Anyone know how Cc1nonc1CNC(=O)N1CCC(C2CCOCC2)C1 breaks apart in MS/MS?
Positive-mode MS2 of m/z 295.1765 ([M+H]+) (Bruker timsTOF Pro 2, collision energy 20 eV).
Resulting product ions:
Intense, above 30% of base peak at m/z 182.1193 [C10H16NO2+].
Moderate, 5-30% at m/z 121.1028 [C9H13+],164.1067 [C10H14NO+].
Faint, below 5% at m/z 152.1081 [C9H14NO+],154.1234 [C9H16NO+],183.1169.
Ion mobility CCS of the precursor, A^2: 245.4
